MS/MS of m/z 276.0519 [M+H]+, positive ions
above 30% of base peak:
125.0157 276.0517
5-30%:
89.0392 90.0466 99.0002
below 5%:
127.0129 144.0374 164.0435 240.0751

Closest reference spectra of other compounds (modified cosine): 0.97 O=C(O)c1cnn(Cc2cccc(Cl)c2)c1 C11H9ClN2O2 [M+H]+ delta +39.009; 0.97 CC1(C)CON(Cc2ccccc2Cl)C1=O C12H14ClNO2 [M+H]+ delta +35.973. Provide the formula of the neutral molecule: C11H9ClF3N3. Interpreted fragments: 164.0435 C5H5F3N3+; 125.0157 C7H6Cl+; 89.0392 C7H5+. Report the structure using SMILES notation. FC(F)(F)c1c[nH]c(NCc2ccccc2Cl)n1. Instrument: Bruker timsTOF Pro 2. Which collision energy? 20/40/60 eV combined. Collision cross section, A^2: 154.4.
